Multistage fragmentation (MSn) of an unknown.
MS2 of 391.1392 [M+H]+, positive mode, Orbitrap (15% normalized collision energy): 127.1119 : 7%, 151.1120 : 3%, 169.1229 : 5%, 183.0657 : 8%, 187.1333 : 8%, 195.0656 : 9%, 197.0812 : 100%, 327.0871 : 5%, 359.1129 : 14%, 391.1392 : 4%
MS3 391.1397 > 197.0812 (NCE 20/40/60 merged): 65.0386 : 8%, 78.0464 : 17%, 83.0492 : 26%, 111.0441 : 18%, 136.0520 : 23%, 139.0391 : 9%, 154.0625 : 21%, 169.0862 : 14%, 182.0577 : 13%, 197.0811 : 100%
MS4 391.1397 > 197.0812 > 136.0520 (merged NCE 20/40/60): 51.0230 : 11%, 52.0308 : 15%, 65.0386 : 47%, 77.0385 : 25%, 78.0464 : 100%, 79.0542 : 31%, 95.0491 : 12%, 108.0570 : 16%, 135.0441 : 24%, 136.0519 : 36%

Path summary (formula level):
C20H23O8+ -(C10H10O4)-> C10H13O4+ -(C2H5O2)-> C8H8O2+
1. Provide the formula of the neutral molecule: C20H22O8
2. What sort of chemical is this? Phenylpropanoids and polyketides > Isoflavonoids > Isoflavanquinones
3. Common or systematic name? Abruquinone b
4. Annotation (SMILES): COC1=C(OC)C(=O)C(C2COc3c(cc(OC)c(OC)c3OC)C2)=CC1=O
